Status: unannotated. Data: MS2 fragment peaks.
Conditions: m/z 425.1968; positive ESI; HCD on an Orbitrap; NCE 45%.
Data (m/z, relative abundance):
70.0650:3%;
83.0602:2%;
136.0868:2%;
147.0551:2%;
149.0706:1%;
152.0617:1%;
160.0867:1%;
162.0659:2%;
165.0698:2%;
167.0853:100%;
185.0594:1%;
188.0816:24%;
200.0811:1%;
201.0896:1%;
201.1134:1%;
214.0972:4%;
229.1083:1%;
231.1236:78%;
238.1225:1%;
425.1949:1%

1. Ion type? [M+H]+
2. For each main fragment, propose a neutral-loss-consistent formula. 231.1236 C12H15N4O+, 214.0972 C12H12N3O+, 188.0816 C10H10N3O+, 167.0853 C13H11+
3. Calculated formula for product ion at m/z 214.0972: C12H12N3O+
4. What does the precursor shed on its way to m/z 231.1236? C14H10O
5. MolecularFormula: C26H24N4O2
6. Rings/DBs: 17
7. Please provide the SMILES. O=C(C(c1ccccc1)c1ccccc1)N1CCN(c2ccc(-c3ccco3)nn2)CC1
